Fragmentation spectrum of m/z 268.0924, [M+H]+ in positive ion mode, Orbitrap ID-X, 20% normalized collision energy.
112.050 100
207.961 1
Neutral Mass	267.0855
Formula	C11H13N3O5
Fragments	112.050 C4H6N3O+
Class	Nucleosides, nucleotides, and analogues / Pyrimidine nucleosides
Groups	alcohol; pyrimidine; alkyne
Smiles	C#CC1(O)C(CO)OC(n2ccc(N)nc2=O)C1O
Name	ethynylcytidine
